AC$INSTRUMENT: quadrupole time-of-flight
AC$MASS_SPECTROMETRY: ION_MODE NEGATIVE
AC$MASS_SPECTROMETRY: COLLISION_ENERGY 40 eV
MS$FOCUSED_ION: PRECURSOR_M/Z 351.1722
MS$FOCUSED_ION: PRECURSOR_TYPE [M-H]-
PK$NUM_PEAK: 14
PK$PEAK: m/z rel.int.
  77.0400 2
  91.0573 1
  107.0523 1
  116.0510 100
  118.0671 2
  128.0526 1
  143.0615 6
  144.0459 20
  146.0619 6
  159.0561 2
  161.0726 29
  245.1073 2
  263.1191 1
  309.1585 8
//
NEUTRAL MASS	352.1787
PRECURSOR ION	C21H23N2O3-
FRAGMENTS	161.0726 C9H9N2O-, 144.0459 C9H6NO-, 116.0510 C8H6N-
FORMULA	C21H24N2O3
GROUPS	amide, benzene ring
SMILES	CCOCc1ccccc1CNC(=O)C1Cc2ccccc2N1C(C)=O
